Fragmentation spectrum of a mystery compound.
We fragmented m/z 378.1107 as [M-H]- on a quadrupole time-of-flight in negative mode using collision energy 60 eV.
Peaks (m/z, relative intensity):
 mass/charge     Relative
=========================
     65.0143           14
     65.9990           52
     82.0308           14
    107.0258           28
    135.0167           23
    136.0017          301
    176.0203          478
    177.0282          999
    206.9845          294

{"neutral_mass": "379.1177", "precursor_ion": "C15H19F3N3O3S-", "formula": "C15H20F3N3O3S", "name": "N-cyclohexyl-2-{[4-hydroxy-6-(trifluoromethyl)pyrimidin-2-yl]methanesulfinyl}propanamide", "smiles": "CC(C(=O)NC1CCCCC1)S(=O)Cc1nc(O)cc(C(F)(F)F)n1"}
